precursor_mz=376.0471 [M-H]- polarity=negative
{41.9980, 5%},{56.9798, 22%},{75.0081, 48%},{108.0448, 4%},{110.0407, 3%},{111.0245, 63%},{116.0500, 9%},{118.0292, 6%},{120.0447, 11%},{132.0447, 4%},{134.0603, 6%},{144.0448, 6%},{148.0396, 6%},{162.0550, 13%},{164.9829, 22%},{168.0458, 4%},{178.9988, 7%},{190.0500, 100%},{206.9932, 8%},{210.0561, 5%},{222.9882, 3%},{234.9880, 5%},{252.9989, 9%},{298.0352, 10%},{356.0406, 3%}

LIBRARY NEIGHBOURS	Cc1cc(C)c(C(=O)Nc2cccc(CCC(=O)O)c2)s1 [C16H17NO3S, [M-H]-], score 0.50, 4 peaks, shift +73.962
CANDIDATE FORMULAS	C11H19ClF2N3O3PS (+0.6 ppm), C15H21Cl2N3S2 (-2.7 ppm), C18H16FNO3S2 (-3.1 ppm), C14H12N5O6P (+4.9 ppm); 78 CHNOPSFCl formulas within 5 ppm
FORMULA	C18H16FNO3S2
FRAGMENTS	190.0500 C10H8NO3-, 164.9829 C8H5S2-, 162.0550 C9H8NO2-
GROUPS	amide, alcohol, benzene ring, thiophene, aryl fluoride
SMILES	c1ccc(F)c(OCC(=O)NCC(O)c2ccc(-c3cccs3)s2)c1
INSTRUMENT	Orbitrap ID-X
COLLISION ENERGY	NCE 15/20/60 merged
